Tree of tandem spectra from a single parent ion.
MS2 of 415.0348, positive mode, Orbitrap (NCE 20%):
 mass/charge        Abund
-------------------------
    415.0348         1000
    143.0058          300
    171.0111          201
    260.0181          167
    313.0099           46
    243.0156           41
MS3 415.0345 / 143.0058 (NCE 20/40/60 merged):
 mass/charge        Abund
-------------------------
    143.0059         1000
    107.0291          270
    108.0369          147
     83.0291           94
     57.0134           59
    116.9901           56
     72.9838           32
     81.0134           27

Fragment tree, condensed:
C17H17ClFN2O3S2+, minus C10H12N2O3S2 gives C7H5ClF+
Q: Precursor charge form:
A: [M+H]+
Q: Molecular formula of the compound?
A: C17H16ClFN2O3S2
Q: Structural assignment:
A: COc1ccc(S(=O)(=O)N2CCN=C2SCc2c(F)cccc2Cl)cc1
